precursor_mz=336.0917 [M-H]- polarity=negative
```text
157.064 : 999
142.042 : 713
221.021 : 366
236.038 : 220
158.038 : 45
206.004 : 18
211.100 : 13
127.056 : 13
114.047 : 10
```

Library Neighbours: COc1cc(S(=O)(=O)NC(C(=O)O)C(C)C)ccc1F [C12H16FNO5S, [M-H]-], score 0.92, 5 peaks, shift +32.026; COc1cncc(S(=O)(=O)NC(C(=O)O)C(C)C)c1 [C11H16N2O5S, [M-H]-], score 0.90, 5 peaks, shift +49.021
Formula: C16H19NO5S
Fragments: 157.064 C11H9O-, 142.042 C10H6O-
Smiles: COc1ccc(S(=O)(=O)NC(C(=O)O)C(C)C)c2ccccc12
Instrument: Bruker timsTOF Pro 2
Collision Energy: 40 eV
Ccs: 178.6
